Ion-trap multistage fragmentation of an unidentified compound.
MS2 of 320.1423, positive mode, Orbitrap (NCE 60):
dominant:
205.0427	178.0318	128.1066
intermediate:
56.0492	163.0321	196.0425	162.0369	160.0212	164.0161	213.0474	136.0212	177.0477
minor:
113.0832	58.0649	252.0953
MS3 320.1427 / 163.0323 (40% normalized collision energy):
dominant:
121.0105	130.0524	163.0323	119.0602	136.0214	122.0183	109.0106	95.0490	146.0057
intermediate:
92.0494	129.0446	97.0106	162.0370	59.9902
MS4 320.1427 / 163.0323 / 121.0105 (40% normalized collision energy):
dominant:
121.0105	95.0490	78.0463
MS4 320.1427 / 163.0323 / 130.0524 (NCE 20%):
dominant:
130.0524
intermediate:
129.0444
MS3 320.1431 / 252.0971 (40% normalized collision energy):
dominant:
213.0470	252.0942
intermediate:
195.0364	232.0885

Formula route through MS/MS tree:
C16H22N3O2S+, minus C8H15NO2 gives C8H7N2S+, minus CH2N2 gives C7H5S+
C16H22N3O2S+, minus C8H15NO2 gives C8H7N2S+, minus HS gives C8H6N2+
adduct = [M+H]+
formula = C16H21N3O2S
smiles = CC1OCCN(Cc2nc3sc4c(c3c(=O)[nH]2)CCC4)C1C
